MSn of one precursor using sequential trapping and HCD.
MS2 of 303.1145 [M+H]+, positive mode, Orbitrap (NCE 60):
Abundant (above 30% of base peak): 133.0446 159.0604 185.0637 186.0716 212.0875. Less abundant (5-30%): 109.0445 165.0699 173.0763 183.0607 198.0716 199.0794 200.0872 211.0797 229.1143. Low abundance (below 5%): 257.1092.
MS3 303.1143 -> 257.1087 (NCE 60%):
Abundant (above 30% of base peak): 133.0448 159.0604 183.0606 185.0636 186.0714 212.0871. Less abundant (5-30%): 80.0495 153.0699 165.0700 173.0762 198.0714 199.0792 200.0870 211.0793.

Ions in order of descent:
C16H16FN2O3+ -(CH2O2)-> C15H14FN2O+
{"formula": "C16H15FN2O3", "smiles": "O=C(NCCCc1cccc(F)c1)c1ccnc(C(=O)O)c1"}
